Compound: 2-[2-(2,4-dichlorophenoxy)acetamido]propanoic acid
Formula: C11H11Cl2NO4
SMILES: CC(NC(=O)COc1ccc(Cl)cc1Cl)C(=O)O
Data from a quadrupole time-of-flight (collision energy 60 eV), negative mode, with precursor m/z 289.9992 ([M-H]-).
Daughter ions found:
**intense (>30%)** 89.004 [C6HO-]; 124.980 [C6H2ClO-]; 160.957 [C6H3Cl2O-]
**moderate (5-30%)** 88.040 [C3H6NO2-]
CCS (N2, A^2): 165.7
